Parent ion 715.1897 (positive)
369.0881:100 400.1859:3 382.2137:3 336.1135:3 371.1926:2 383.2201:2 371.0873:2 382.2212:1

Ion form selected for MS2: [2M+Na]+
What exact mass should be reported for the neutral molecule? 346.0987
Give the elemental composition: C17H18N2O4S
Precursor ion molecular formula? C34H36N4NaO8S2+
Which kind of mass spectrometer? Bruker timsTOF Pro 2
CE: 40 eV
CCS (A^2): 253.9
